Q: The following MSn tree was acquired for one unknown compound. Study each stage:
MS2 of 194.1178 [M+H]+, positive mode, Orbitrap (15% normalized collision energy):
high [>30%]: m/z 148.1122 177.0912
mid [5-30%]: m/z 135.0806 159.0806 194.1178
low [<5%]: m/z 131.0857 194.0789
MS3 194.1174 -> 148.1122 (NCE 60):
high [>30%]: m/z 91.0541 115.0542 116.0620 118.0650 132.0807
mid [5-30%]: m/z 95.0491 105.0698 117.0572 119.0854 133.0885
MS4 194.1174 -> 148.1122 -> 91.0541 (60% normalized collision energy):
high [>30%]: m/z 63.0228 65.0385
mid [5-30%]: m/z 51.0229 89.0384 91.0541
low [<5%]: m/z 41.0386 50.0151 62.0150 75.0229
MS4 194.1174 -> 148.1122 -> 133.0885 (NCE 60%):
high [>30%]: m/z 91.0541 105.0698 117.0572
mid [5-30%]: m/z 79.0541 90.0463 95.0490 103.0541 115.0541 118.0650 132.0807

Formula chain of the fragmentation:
C11H16NO2+ -(CH2O2)-> C10H14N+ -(C3H7N)-> C7H7+
C11H16NO2+ -(CH2O2)-> C10H14N+ -(CH3)-> C9H11N+
{"formula": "C11H15NO2", "smiles": "Cc1ccc(CC(N)C(=O)O)cc1C"}
